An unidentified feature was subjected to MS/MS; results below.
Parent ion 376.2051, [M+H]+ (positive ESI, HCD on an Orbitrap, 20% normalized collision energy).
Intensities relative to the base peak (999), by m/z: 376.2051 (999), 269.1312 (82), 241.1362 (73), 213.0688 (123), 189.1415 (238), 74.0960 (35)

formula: C20H29N3O2S
smiles: CCCCN=C1SC(CC(=O)Nc2cccc(C)c2)C(=O)N1CCCC
